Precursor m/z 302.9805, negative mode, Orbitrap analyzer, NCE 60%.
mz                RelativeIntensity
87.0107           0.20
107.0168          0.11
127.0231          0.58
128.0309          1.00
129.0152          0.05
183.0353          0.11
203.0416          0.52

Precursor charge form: [M-H]-
What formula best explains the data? C11H7ClF2N2O2S
Proposed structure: O=S(=O)(Nc1ccc(F)c(F)c1)c1cccnc1Cl
